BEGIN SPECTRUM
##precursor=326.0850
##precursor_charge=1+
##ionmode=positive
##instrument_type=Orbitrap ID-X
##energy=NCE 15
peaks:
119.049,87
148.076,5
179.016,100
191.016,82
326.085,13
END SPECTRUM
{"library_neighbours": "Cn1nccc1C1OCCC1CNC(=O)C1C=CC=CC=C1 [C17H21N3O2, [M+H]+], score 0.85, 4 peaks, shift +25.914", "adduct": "[M+H]+", "formula": "C18H15NO3S", "precursor_ion": "C18H16NO3S+", "smiles": "Cc1ccccc1C(=O)NCc1ccc(C(=O)c2ccco2)s1"}
